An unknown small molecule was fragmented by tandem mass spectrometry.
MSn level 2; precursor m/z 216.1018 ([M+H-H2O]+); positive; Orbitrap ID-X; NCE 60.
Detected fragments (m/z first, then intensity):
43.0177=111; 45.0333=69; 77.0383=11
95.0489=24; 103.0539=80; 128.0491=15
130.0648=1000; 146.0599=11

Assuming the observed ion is [M+H-H2O]+, M is 216.1018 + 17.0033 = 233.1051 Da.
Candidate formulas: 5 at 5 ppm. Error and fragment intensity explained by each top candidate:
C13H15NO3 -0.5 ppm, 100%
C8H16ClN5O +3.2 ppm, 2%
C6H15N7OS -3.4 ppm, 1%
C7H16N5O2P +4.0 ppm, 100%
Equal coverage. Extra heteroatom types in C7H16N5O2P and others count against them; C13H15NO3 stands (-0.5 ppm, RDBE 7).
Top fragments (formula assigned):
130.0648 C9H8N+, loss of C4H6O2
45.0333 C2H5O+, loss of C11H9NO
43.0177 C2H3O+, loss of C11H11NO
Formula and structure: C13H15NO3; O=C(O)C1CCCN(C(=O)c2ccccc2)C1
